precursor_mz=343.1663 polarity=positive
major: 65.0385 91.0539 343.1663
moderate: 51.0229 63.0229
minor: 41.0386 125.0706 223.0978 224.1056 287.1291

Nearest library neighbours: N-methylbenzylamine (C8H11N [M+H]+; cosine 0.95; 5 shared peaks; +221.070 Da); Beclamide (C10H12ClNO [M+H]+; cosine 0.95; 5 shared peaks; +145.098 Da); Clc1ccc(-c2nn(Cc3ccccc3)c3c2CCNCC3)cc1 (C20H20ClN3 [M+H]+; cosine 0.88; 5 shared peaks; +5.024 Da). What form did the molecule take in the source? [M+H]+. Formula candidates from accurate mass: C16H23FN2O5 (-0.2 ppm), C20H18N6 (-0.8 ppm), C19H28ClFS (+1.7 ppm), C13H24F2N2O6 (-3.6 ppm); 28 CHNOPSFCl formulas within 5 ppm. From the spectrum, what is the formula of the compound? C20H18N6. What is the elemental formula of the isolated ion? C20H19N6+. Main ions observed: 91.0539 C7H7+. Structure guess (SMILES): c1ccc(Cn2nnc3c(N4CCCc5ccccc54)ncnc32)cc1. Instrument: Orbitrap ID-X, MSn scans merged into one pseudo-MS2. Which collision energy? NCE 20/40/45/60 merged.
